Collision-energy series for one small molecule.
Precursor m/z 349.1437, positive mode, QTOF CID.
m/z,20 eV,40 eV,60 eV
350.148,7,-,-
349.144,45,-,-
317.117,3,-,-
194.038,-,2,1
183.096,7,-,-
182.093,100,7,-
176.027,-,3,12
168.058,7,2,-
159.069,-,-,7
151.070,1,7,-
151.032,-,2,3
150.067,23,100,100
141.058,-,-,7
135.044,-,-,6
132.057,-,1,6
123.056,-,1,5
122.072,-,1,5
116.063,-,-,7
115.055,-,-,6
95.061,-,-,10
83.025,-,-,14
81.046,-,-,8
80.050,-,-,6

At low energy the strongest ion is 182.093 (C8H12N3O2+), but at high energy 150.067 (C7H8N3O+) outgrows it.
Anyone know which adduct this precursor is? [M+H]+. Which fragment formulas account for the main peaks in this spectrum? 182.093 C8H12N3O2+; 176.027 C10H7ClN+; 150.067 C7H8N3O+; 83.025 C3H3N2O+. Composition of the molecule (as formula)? C17H21ClN4O2. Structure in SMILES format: COCCc1cc(NC(=O)N2CCc3cc(Cl)ccc3C2)n(C)n1. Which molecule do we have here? 6-chloro-N-[3-(2-methoxyethyl)-1-methyl-1H-pyrazol-5-yl]-1,2,3,4-tetrahydroisoquinoline-2-carboxamide.
